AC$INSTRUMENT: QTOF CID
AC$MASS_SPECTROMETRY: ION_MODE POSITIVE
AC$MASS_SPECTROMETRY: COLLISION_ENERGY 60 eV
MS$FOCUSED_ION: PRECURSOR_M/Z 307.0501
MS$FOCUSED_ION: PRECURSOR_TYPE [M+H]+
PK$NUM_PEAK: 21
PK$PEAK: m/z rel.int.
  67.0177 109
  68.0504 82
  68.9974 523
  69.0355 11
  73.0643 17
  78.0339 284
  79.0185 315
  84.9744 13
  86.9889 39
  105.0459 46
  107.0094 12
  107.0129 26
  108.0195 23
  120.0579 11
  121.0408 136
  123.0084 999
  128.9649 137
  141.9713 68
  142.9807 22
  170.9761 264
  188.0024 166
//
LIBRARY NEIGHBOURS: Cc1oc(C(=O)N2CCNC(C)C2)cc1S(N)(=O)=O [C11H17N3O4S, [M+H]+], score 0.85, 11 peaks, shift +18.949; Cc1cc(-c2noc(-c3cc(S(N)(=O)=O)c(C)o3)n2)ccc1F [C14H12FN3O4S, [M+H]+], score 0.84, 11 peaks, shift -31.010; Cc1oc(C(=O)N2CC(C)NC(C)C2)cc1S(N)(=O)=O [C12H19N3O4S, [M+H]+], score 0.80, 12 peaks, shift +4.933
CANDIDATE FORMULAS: C12H10N4O4S (+1.8 ppm), C14H11ClF4O (-2.1 ppm), C12H13ClF2N2OS (+7.5 ppm); 80 CHNOPSFCl formulas within 10 ppm
FORMULA: C12H10N4O4S
FRAGMENTS: 128.9649 C4HO3S+, 79.0185 C5H3O+, 78.0339 C5H4N+
RDBE: 10
NAME: 2-methyl-5-[3-(pyridin-2-yl)-1,2,4-oxadiazol-5-yl]furan-3-sulfonamide
SMILES: c1(-c2ccccn2)noc(-c2cc(S(N)(=O)=O)c(C)o2)n1
